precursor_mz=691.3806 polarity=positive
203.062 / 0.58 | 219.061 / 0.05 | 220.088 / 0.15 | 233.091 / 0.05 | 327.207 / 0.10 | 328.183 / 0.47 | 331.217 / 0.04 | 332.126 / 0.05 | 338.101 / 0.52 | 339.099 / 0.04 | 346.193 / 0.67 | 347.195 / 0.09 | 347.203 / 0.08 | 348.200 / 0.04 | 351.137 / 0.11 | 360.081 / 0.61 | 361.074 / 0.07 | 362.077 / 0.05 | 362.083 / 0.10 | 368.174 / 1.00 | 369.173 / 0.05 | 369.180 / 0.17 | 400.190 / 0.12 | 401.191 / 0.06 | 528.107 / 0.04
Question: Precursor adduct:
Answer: [2M+H]+
Question: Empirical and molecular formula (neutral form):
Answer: C19H24FN3O2
Question: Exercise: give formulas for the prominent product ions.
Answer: 346.193 C19H25FN3O2+; 220.088 C11H11FN3O+
Question: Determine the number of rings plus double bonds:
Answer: 9
Question: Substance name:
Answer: 2-fluoro-N-[(2-hydroxy-1-methylcyclohexyl)methyl]-5-(1-methyl-1H-pyrazol-4-yl)benzamide
Question: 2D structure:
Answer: Cn1cc(-c2ccc(F)c(C(=O)NCC3(C)CCCCC3O)c2)cn1
Question: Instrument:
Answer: Bruker timsTOF Pro 2
Question: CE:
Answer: stepped 20/40/60 eV
Question: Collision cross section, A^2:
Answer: 255.9
